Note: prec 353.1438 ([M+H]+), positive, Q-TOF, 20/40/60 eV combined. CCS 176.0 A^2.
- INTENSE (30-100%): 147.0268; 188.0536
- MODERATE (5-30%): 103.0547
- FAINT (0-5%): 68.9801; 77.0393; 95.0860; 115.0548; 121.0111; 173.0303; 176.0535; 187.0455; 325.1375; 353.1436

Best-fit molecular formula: C19H20N4OS. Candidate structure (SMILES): C#CCCC1(CCC(=O)NCc2cccc(-c3csc(C)n3)c2)N=N1.
